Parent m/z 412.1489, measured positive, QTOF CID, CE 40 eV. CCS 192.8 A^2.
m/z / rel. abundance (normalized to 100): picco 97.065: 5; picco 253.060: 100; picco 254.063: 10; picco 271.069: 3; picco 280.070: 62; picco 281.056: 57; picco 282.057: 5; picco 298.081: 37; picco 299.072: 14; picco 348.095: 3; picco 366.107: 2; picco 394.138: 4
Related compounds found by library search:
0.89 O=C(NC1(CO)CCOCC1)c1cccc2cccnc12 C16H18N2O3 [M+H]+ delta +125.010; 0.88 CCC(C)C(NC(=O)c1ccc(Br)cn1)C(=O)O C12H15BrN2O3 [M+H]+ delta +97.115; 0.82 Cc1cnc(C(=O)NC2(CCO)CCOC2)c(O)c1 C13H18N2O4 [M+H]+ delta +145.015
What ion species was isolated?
[M+H]+
Formula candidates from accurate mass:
C19H20F3N3O4 (+2.5 ppm), C15H24F6NO3P (+4.4 ppm), C16H21N5O8 (+6.4 ppm), C17H28ClF2N3S2 (+8.5 ppm); 161 CHNOPSFCl formulas within 10 ppm
Formula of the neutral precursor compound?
C19H20F3N3O4
Best-matching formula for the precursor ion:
C19H21F3N3O4+
Fragment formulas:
394.138 C19H19F3N3O3+; 298.081 C13H11F3N3O2+; 280.070 C13H9F3N3O+; 253.060 C12H8F3N2O+; 97.065 C6H9O+
Can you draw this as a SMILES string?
Cc1cc(=O)c(C(=O)NC2(CCO)CCOC2)nn1-c1cccc(C(F)(F)F)c1
